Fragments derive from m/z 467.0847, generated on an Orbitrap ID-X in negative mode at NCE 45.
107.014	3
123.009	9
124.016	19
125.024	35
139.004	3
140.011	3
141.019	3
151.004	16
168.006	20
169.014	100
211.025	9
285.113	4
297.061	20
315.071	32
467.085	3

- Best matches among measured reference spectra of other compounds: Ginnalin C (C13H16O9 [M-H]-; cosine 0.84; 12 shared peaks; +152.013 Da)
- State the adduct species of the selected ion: [M-H]-
- Molecular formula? C20H20O13
- Annotated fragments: 315.071 C13H15O9-; 297.061 C13H13O8-; 169.014 C7H5O5-; 168.006 C7H4O5-; 151.004 C7H3O4-; 125.024 C6H5O3-; 124.016 C6H4O3-; 123.009 C6H3O3-
- Mass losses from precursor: C7H4O4 (a galloyl unit) to 315.071
- Compound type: Benzoic acids and derivatives
- Canonical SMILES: Oc1c(O)cc(C(=O)OCC2OCC(OC(=O)c3cc(O)c(O)c(O)c3)C(O)C2O)cc1O
- Best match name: Ginnalin a
- Name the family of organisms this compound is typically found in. Sapindaceae
